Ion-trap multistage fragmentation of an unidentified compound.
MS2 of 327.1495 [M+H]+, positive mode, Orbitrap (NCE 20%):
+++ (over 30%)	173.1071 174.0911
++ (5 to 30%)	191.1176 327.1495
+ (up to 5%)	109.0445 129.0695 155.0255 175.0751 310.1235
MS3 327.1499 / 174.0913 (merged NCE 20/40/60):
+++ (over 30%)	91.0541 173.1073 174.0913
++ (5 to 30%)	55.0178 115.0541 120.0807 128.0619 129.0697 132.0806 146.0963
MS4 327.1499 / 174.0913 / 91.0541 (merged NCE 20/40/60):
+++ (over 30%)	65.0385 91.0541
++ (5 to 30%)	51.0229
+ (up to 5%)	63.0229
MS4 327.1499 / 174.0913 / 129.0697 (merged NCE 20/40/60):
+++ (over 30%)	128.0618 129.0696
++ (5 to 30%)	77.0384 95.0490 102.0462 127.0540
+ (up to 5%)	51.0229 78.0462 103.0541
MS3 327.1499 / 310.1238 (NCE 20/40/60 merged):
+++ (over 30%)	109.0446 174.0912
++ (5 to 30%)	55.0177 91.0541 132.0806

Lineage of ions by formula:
C19H20FN2O2+, minus C8H8FNO gives C11H12NO+, minus C4H5NO gives C7H7+
C19H20FN2O2+, minus C8H8FNO gives C11H12NO+, minus CH3NO gives C10H9+
C19H20FN2O2+, minus H3N gives C19H17FNO2+
Formula: C19H19FN2O2
Smiles: O=C(Cc1cccc(F)c1)NC1CCC(=O)NC1c1ccccc1
